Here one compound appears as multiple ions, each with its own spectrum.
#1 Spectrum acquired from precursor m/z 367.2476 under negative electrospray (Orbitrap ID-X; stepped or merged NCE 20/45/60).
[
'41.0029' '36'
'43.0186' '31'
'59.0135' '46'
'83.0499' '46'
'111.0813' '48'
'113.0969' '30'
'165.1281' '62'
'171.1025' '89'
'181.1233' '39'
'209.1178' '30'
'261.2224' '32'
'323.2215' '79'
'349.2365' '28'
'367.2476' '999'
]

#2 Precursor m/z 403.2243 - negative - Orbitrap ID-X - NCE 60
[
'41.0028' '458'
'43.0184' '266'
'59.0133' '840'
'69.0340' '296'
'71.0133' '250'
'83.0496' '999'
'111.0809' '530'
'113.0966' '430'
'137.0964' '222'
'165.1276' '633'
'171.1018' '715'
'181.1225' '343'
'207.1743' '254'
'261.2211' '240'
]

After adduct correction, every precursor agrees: 368.2549 from 367.2476 as [M-H]-; 368.2549 from 403.2243 as [M+Cl]-.
Predicted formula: C21H36O5
Fragment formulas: from the [M-H]- precursor, 323.2215 C19H31O4-, 171.1025 C9H15O3-, 165.1281 C11H17O-, 111.0813 C7H11O-, 59.0135 C2H3O2-
Proposed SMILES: C(=CCCCC(=O)O)CC1C(O)CC(O)C1C=CC(C)(O)CCCCC
So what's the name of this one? Carboprost
